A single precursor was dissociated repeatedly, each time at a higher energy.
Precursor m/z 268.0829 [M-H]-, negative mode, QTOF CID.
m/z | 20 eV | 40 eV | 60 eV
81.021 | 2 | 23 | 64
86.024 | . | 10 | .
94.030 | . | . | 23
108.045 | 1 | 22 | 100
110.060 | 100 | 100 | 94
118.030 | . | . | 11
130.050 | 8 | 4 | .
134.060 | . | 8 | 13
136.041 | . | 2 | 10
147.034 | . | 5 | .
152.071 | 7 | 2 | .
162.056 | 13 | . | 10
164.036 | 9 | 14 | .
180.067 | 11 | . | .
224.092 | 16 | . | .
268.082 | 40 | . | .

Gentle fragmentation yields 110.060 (C6H8NO-) as the main ion, while stronger fragmentation makes 108.045 (C6H6NO-) the main ion.
1. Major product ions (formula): 224.092 C11H14NO4-; 180.067 C9H10NO3-; 164.036 C8H6NO3-; 162.056 C9H8NO2-; 136.041 C7H6NO2-; 134.060 C8H8NO-; 118.030 C7H4NO-; 110.060 C6H8NO-
2. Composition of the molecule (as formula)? C12H15NO6
3. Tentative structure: Cc1oc(CNC(=O)C2COCCO2)cc1C(=O)O
4. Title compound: 5-{[(1,4-dioxan-2-yl)formamido]methyl}-2-methylfuran-3-carboxylic acid
